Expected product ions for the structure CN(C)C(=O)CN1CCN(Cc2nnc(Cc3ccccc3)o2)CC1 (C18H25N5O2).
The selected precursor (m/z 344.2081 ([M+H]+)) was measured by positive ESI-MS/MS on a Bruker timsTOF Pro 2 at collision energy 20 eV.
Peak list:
# tall (30-100%)
184.1450 [C9H18N3O+],344.2087 [C18H26N5O2+]
# medium (5-30%)
111.0925 [C6H11N2+],271.1566 [C15H19N4O+]
CCS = 189.5
